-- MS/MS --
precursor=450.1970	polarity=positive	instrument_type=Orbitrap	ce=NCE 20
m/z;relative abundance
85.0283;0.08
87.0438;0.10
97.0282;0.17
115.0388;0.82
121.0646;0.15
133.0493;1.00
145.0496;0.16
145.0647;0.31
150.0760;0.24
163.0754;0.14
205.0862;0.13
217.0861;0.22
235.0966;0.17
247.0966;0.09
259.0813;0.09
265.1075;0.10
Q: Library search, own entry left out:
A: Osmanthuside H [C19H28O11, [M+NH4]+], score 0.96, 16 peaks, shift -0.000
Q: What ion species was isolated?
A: [M+NH4]+
Q: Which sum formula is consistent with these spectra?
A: C19H28O11
Q: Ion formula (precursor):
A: C19H32NO11+
Q: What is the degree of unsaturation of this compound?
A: 6
Q: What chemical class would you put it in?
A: Organic oxygen compounds > Organooxygen compounds > Carbohydrates and carbohydrate conjugates
Q: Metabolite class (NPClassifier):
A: Shikimates and Phenylpropanoids > Phenylethanoids (C6-C2)
Q: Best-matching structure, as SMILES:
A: OCC1OC(OCCc2ccc(O)cc2)C(OC2OCC(O)(CO)C2O)C(O)C1O
Q: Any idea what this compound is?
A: Darendoside A
Q: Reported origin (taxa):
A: Scutellaria orientalis, Ajuga decumbens
